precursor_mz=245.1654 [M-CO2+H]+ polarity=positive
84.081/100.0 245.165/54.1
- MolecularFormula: C16H20N2O3
- Connectivity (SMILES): CC1Cc2ccccc2N1C(=O)CN1CCCC1C(=O)O
- Instrument: Bruker timsTOF Pro 2
- Collision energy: 20 eV
- Collision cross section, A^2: 160.9
